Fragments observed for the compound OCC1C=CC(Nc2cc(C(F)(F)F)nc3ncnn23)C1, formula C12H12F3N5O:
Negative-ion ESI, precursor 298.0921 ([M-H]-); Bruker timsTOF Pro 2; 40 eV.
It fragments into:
picco 132.032 int. 0.15
picco 154.022 int. 0.03
picco 160.014 int. 0.02
picco 174.016 int. 0.16
picco 187.025 int. 0.02
picco 200.019 int. 0.03
picco 201.026 int. 0.04
picco 202.035 int. 1.00
CCS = 161.9
